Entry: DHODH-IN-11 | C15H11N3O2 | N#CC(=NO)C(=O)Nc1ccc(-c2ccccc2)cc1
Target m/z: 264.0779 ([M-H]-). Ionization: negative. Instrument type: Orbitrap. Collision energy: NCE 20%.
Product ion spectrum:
strong (>30%): 41.9981 [CNO-] 168.0813 [C12H10N-] 264.0767 [C15H10N3O2-]
medium (5-30%): 194.0603 [C13H8NO-]
weak (<5%): 69.0089 [C2HN2O-]
